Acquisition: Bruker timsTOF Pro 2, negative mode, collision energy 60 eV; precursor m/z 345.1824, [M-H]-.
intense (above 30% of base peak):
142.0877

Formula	C19H26N2O4
Smiles	CC1CC(C(=O)O)CN(C(=O)NCc2ccccc2OCC2CC2)C1
